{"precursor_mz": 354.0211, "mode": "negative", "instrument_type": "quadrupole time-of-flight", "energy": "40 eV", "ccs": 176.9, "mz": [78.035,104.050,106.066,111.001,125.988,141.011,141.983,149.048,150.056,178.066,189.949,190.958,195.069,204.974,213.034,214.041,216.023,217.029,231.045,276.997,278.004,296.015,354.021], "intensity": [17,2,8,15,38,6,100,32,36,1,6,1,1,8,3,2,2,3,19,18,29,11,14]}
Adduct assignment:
[M-H]-
What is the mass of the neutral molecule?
355.0281
Possible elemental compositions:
C15H14ClNO5S (+0.7 ppm), C13H11Cl2F4N3 (+5.0 ppm), C12H11FN5O3PS (-5.8 ppm); 131 CHNOPSFCl formulas within 10 ppm
Molecular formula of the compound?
C15H14ClNO5S
Which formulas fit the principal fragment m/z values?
296.015 C13H11ClNO3S-, 278.004 C13H9ClNO2S-, 150.056 C8H8NO2-, 149.048 C8H7NO2-, 111.001 C6H4Cl-
Structure, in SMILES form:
COc1ccc(Cl)cc1S(=O)(=O)Nc1ccc(CC(=O)O)cc1
Identify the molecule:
2-[4-(5-chloro-2-methoxybenzenesulfonamido)phenyl]acetic acid
